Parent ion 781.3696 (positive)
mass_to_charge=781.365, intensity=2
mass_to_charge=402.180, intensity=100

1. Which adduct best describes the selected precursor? [2M+Na]+
2. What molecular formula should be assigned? C22H25N3O3
3. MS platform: Bruker timsTOF Pro 2
4. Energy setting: 20 eV
5. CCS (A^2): 276.9
